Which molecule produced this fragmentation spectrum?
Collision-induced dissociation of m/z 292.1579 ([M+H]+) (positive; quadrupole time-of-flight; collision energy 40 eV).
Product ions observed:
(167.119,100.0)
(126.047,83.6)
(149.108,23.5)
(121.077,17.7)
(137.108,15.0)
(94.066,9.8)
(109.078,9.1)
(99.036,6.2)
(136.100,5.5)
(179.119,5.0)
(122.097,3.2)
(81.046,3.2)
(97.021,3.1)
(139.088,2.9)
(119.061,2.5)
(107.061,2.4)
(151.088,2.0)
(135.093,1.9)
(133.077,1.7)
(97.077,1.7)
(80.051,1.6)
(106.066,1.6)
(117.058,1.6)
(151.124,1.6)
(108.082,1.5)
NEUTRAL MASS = 291.1495
FORMULA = C14H18FN5O
GROUPS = aniline nitrogen, pyrazole, pyrimidine, aryl fluoride
SMILES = C(C)n1cc(C2OCCC2CNc2ncc(F)cn2)cn1
NAME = rac-N-{[(2R,3S)-2-(1-ethyl-1H-pyrazol-4-yl)oxolan-3-yl]methyl}-5-fluoropyrimidin-2-amine
